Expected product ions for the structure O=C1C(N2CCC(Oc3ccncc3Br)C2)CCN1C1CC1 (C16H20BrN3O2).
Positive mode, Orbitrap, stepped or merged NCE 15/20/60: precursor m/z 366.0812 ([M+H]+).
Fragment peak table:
strong (>30%): 193.133 [C11H17N2O+] 96.081 [C6H10N+]
medium (5-30%): 70.065 [C4H8N+] 98.096 [C6H12N+]
weak (<5%): 108.081 [C7H10N+] 69.057 [C4H7N+] 68.049 [C4H6N+]
